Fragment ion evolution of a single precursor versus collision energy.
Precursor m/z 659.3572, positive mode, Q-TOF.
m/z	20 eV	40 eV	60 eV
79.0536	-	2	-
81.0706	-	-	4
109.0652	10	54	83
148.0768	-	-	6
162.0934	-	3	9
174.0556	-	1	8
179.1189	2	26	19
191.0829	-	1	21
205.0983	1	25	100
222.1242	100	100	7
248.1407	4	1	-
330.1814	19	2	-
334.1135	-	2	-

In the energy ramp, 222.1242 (C11H16N3O2+) starts as the base peak and 205.0983 (C11H13N2O2+) ends as it.
1. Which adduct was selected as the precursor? [2M+H]+
2. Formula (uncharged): C18H23N3O3
3. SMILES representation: CNC(=O)c1cccc(CCNC(=O)NC(C)c2ccc(C)o2)c1
